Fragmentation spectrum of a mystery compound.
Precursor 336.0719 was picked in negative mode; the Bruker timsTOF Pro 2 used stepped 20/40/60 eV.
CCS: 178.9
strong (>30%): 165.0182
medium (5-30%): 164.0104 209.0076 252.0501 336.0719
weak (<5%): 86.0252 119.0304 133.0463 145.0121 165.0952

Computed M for [M-H]-: 336.0719 + 1.0073 = 337.0792
Taking C16H16FNO4S from the 84 candidates at 10 ppm (+2.3 ppm error, RDBE 9).
Formulas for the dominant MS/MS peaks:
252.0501 C12H11FNO2S-, loss of C4H4O2
165.0182 C9H6FS-, loss of C7H9NO4
164.0104 C9H5FS-, loss of C7H10NO4
145.0121 C9H5S-, loss of C7H10FNO4
Observed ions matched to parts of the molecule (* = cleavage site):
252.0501 *OCCN(*)C(=O)c1sc2ccc(F)cc2c1C
165.0182 *c1sc2ccc(F)cc2c1C
164.0104 *c1sc2ccc(F)cc2c1C
145.0121 *c1ccc2sc(*)c(C)c2c1
Result: 2-[4-(5-fluoro-3-methyl-1-benzothiophene-2-carbonyl)morpholin-2-yl]acetic acid | C16H16FNO4S | Cc1c(C(=O)N2CCOC(CC(=O)O)C2)sc2ccc(F)cc12
